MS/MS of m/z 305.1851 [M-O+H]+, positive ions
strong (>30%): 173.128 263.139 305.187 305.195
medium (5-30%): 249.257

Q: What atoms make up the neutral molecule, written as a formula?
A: C17H24N2O4
Q: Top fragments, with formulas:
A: 263.139 C14H19N2O3+, 173.128 C8H17N2O2+
Q: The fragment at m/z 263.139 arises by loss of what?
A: C3H6
Q: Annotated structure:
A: COC1CC(C(N)=O)N(C(=O)CCOc2cc(C)cc(C)c2)C1
Q: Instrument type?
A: Bruker timsTOF Pro 2
Q: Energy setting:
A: 20 eV
